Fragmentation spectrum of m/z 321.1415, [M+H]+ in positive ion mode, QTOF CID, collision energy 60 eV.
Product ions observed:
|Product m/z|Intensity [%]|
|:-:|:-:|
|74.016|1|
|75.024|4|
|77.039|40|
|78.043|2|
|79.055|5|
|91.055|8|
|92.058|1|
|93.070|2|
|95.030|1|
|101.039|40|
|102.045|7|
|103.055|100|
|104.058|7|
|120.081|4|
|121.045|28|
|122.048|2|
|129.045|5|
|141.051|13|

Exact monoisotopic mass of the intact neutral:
320.1336
Identify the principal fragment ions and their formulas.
141.051 C8H7F2+; 129.045 C8H5N2+; 121.045 C8H6F+; 103.055 C8H7+
Predicted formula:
C17H18F2N2O2
Number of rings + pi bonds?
9
functional_groups:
alcohol; urea; benzene ring; aryl fluoride
In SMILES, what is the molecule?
c1(CCNC(=O)NC(CO)c2ccccc2)cc(F)ccc1F
